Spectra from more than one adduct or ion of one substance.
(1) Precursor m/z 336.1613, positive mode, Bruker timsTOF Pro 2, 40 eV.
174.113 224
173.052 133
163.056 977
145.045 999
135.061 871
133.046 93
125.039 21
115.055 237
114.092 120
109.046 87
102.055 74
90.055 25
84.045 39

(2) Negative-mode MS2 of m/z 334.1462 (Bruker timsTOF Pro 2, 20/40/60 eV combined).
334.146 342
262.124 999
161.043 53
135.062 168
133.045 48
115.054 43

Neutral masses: 335.1540 from 336.1613 as [M+H]+, 335.1535 from 334.1462 as [M-H]-.
{"formula": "C18H22FNO4", "fragments": "from the [M-H]- precursor, 262.124 C18H16NO-, 161.043 C10H6FO-, 135.062 C9H8F-, 133.045 C9H6F-, 115.054 C9H7-", "smiles": "O=C(O)CCN(C(=O)C1CC1c1cccc(F)c1)C1CCOCC1"}
